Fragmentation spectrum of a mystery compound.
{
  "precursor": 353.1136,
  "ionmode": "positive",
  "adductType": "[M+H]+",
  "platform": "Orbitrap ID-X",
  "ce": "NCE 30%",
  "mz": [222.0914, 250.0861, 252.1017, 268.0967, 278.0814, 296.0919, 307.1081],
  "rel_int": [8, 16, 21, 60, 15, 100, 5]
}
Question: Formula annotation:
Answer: C19H16N2O5
Question: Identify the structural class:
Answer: Organic acids and derivatives > Carboxylic acids and derivatives > Amino acids, peptides, and analogues
Question: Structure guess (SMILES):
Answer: Cc1nc(C(=O)NCC(=O)O)c(O)c2ccc(Oc3ccccc3)cc12
Question: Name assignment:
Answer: Roxadustat
